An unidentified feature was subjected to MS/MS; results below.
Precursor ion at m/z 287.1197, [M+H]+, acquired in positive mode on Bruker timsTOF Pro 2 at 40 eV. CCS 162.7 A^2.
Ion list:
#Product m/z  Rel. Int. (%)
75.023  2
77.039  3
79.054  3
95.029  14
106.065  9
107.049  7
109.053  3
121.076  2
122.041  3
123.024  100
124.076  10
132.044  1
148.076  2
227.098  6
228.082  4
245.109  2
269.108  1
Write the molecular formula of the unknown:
C16H15FN2O2
Compound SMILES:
CC(=O)Nc1cccc(NC(=O)c2ccccc2F)c1C
